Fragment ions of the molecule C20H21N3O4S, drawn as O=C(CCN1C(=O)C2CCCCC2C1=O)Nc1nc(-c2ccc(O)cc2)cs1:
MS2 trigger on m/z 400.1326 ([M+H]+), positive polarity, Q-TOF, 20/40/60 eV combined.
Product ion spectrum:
peaks:
  - [81.0699, 7]
  - [151.0220, 7]
  - [154.0868, 18]
  - [166.0869, 48]
  - [180.1025, 8]
  - [193.0436, 69]
  - [208.0974, 46]
  - [400.1330, 100]
